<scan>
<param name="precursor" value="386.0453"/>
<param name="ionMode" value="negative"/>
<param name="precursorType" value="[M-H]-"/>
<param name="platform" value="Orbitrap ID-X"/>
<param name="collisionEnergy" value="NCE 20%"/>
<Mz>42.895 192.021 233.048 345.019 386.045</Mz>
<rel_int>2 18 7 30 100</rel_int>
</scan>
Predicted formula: C19H15Cl2N3O2. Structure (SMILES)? Cc1cc(C(=CNc2ccc(Cl)cc2)C(=O)Nc2ccc(Cl)cc2)on1. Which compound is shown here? CCMI.
